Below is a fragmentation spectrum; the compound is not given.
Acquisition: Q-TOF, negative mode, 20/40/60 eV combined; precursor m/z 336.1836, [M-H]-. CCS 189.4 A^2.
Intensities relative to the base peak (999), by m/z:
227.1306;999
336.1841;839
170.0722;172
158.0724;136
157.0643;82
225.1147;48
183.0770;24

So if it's [M-H]-, the molecule itself is 336.1836 + 1.0073 = 337.1909 Da.
Taking C19H23N5O from the 23 candidates at 10 ppm (+1.8 ppm error, RDBE 11).
Interpretation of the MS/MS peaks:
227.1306 C13H15N4-, loss of C6H7NO
225.1147 C13H13N4-, loss of C6H9NO
170.0722 C10H8N3-, loss of C9H14N2O
158.0724 C9H8N3-, loss of C10H14N2O
Structural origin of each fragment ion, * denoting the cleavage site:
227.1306 *N1CCCC(c2n[nH]c(-c3ccccc3)n2)C1
225.1147 *N1CCCC(c2n[nH]c(-c3ccccc3)n2)C1
158.0724 *C(*)c1n[nH]c(-c2ccccc2)n1
Record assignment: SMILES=Cc1noc(C)c1CN1CCCC(c2n[nH]c(-c3ccccc3)n2)C1; formula=C19H23N5O
